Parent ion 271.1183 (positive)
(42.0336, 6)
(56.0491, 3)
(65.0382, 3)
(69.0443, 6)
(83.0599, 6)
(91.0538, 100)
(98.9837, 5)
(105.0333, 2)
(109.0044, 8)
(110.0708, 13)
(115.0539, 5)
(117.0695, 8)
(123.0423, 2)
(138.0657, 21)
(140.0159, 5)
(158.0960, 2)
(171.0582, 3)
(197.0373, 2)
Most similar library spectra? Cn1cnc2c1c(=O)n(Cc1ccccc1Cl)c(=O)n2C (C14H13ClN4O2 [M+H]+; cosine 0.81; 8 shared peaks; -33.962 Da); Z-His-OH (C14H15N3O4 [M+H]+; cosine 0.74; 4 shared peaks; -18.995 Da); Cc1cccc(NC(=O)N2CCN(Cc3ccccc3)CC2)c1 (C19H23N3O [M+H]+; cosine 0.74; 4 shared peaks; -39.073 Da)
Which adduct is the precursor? [M+H]+
Neutral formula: C14H14N4O2
What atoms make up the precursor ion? C14H15N4O2+
Anything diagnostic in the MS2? 91.0538 = benzyl/tropylium
Proper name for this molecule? 1-Benzyltheobromine
Structure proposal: Cn1cnc2c1c(=O)n(Cc1ccccc1)c(=O)n2C
Instrument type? Orbitrap ID-X
CE: NCE 60%
